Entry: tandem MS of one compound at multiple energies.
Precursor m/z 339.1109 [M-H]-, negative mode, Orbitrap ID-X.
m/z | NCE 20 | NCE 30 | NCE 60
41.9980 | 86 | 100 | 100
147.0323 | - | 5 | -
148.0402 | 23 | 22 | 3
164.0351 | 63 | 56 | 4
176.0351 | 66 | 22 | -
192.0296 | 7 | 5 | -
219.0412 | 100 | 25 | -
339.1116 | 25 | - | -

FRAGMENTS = 176.0351 C9H6NO3-, 164.0351 C8H6NO3-, 148.0402 C8H6NO2-, 41.9980 CNO-
FORMULA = C17H16N4O4
SMILES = CCn1cccc1-c1noc(CNC(=O)c2ccc3c(c2)OCO3)n1
